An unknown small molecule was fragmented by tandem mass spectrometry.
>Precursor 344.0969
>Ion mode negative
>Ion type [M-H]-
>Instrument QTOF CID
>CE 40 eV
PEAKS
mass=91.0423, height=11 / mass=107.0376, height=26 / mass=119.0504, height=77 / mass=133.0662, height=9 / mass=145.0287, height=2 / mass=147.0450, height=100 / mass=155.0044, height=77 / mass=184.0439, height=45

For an [M-H]- ion, the uncharged species has mass 344.0969 + 1.0073 = 345.1042 Da.
Formula: C18H19NO4S, +2.0 ppm, RDBE 10 (one of 76 candidates at 10 ppm).
Taking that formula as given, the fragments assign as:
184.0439 C8H10NO2S-, loss of C10H8O2
155.0044 C6H5NO2S-, loss of C12H13O2
147.0450 C9H7O2-, loss of C9H11NO2S
133.0662 C9H9O-, loss of C9H9NO3S
119.0504 C8H7O-, loss of C10H11NO3S
Explained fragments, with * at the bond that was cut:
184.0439 *Nc1ccc(S(=O)(=O)CC)cc1
155.0044 *Nc1ccc(S(*)(=O)=O)cc1
133.0662 *C1COc2ccccc2C1
119.0504 *COc1ccccc1C*
Identified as CCS(=O)(=O)c1ccc(NC(=O)C2COc3ccccc3C2)cc1 (molecular formula C18H19NO4S).
